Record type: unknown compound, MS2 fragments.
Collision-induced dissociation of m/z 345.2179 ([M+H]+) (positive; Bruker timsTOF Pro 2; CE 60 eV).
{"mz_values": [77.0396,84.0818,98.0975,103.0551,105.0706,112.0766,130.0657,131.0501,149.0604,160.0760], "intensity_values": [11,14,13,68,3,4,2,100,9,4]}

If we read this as [M+H]+, the neutral should be 345.2179 - 1.0073 = 344.2106 Da.
Within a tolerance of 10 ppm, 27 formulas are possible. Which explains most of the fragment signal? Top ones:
C11H30FN6O3P +1.5 ppm, 56%
C20H28N2O3 +1.8 ppm, 100%
C14H29N6O2P +4.8 ppm, 55%
C16H24N8O +9.6 ppm, 100%
C25H28O -9.9 ppm, 80%
Fragment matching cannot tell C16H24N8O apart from C20H28N2O3; the correct formula is C20H28N2O3 (+1.8 ppm, RDBE 8).
Taking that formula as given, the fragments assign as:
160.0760 C10H10NO+, loss of C10H19NO2
149.0604 C9H9O2+, loss of C11H20N2O
131.0501 C9H7O+, loss of C11H22N2O2
112.0766 C6H10NO+, loss of C14H19NO2
103.0551 C8H7+, loss of C12H22N2O3
98.0975 C6H12N+, loss of C14H17NO3
84.0818 C5H10N+, loss of C15H19NO3; tetrahydropyridinium (piperidine type)
77.0396 C6H5+, loss of C14H24N2O3; phenyl
The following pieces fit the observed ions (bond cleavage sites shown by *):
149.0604 *CCc1ccccc1C(=O)O
131.0501 *CCc1ccccc1C(*)=O
112.0766 *CN1CCCCC1=O
103.0551 *CCc1ccccc1*
Compound: O=C(O)c1ccccc1CCN1CCC(CN2CCCCC2=O)CC1; Formula: C20H28N2O3
